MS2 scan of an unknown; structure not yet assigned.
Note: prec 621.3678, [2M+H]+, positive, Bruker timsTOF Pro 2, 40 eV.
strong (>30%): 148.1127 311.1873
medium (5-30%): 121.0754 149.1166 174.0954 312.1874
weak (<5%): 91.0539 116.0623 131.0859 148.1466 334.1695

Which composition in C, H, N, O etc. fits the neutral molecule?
C18H22N4O
Putative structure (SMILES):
CC1c2ccccc2CCN1C(=O)NC1CCc2cn[nH]c2C1
Compound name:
1-methyl-N-(4,5,6,7-tetrahydro-1H-indazol-6-yl)-1,2,3,4-tetrahydroisoquinoline-2-carboxamide
